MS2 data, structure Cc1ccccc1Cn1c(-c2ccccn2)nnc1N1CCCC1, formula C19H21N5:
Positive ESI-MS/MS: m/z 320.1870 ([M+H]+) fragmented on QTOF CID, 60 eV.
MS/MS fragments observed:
mz <- c(105.0704, 77.0391, 79.0548, 103.0547, 174.0779, 216.1257)
intensity <- c(100, 39, 30, 25, 7, 2)
ann <- c("C8H9+", "C6H5+", "C6H7+", "C8H7+", "C8H8N5+", "C11H14N5+")
